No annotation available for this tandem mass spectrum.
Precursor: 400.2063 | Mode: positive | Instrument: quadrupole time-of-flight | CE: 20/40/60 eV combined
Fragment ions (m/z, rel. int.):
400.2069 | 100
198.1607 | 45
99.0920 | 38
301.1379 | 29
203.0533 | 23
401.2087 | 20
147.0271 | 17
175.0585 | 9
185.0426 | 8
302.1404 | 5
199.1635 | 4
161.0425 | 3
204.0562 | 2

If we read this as [M+H]+, the neutral should be 400.2063 - 1.0073 = 399.1990 Da.
Candidates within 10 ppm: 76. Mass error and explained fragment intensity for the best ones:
C16H28F3N3O5 +2.3 ppm, 85%
C22H29N3O2S +2.4 ppm, 85%
C14H25N9O5 +2.9 ppm, 72%
Equally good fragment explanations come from C22H29N3O2S and C16H28F3N3O5. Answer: C22H29N3O2S, with +2.4 ppm error and RDBE 10.
Given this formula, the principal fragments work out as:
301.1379 C17H21N2OS+, loss of C5H9NO
203.0533 C12H11OS+, loss of C10H19N3O
198.1607 C10H20N3O+, loss of C12H10OS
185.0426 C12H9S+, loss of C10H21N3O2
175.0585 C11H11S+, loss of C11H19N3O2
147.0271 C9H7S+, loss of C13H23N3O2
99.0920 C5H11N2+, loss of C17H19NO2S
Structural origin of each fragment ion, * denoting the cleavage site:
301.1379 *CN1CCN(C(=O)CCCc2csc3ccccc23)CC1
203.0533 *C(=O)CCCc1csc2ccccc12
198.1607 *N1CCN(CC(=O)N2CCCC2)CC1
175.0585 *CCCc1csc2ccccc12
Record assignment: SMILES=O=C(CCCc1csc2ccccc12)N1CCN(CC(=O)N2CCCC2)CC1; formula=C22H29N3O2S
Positional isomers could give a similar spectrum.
